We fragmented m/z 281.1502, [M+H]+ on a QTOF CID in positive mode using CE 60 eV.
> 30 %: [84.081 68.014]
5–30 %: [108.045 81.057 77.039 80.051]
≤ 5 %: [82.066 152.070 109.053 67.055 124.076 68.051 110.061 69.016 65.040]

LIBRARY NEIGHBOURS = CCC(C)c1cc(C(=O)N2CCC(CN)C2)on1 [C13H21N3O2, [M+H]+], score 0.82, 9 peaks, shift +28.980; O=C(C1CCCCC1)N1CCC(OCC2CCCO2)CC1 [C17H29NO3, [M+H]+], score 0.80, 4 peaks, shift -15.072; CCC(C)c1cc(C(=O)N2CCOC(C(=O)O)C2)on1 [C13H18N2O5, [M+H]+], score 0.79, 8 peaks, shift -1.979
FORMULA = C14H20N2O4
FRAGMENTS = 108.045 C6H6NO+; 84.081 C5H10N+; 81.057 C5H7N+; 77.039 C6H5+; 68.014 C3H2NO+
GROUPS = carboxylic acid; amide; piperidine
SMILES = CCC(C)c1cc(C(=O)N2CCCCC2C(=O)O)on1
